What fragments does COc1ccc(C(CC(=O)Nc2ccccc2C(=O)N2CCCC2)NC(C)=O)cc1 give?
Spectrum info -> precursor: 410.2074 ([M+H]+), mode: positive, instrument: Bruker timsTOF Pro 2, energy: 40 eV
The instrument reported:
280.097; 0.848 (C17H14NO3+)
262.087; 0.079 (C17H12NO2+)
238.089; 0.162
238.082; 0.093
217.099; 0.096 (C12H13N2O2+)
178.088; 0.108 (C10H12NO2+)
161.059; 0.707 (C10H9O2+)
146.024; 0.767 (C8H4NO2+)
136.076; 1.000 (C8H10NO+)
133.066; 0.089 (C9H9O+)
120.045; 0.260 (C7H6NO+)
72.080; 0.236 (C4H10N+)
Ion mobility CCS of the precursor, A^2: 268.9
